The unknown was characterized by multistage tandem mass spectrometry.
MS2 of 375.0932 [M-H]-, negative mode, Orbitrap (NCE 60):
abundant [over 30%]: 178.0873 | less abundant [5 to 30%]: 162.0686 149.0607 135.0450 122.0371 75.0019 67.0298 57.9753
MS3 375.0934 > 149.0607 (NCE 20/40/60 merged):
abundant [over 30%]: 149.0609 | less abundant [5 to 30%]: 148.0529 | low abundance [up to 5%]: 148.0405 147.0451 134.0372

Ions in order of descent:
C19H20ClN2O2S- -(C10H11ClN2S)-> C9H9O2-
- Molecular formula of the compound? C19H21ClN2O2S
- Annotation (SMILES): Clc1ccc(CCNC(=S)N2CCCc3cc(O)c(O)cc3C2)cc1
- Known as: TO0A0464
